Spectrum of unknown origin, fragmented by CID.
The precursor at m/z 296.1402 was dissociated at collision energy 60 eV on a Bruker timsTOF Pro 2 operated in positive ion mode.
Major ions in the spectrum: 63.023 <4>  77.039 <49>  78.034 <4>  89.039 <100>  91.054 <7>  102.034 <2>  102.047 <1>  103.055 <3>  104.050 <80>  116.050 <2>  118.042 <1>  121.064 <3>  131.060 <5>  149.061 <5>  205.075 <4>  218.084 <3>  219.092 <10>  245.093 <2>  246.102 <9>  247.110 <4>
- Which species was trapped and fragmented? [M+H]+
- Formula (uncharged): C17H17N3O2
- SMILES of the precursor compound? COCc1ccc(C(=O)Nc2ccc(C)c3cn[nH]c23)cc1
